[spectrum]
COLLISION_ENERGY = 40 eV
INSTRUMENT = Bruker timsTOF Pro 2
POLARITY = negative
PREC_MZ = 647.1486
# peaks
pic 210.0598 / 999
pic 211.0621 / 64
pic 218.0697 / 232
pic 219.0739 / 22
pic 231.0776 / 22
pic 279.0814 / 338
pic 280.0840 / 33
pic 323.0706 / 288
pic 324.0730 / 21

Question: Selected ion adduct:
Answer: [2M-H]-
Question: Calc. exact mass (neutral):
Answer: 324.0780
Question: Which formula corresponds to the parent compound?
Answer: C14H16N2O5S
Question: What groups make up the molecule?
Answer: carboxylic acid, amide, lactam, methoxy, thioether, benzene ring
Question: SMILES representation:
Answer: COc1ccc(CNC(=O)CN2CSCC2=O)cc1C(=O)O
Question: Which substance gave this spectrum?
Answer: 2-methoxy-5-{[2-(4-oxo-1,3-thiazolidin-3-yl)acetamido]methyl}benzoic acid
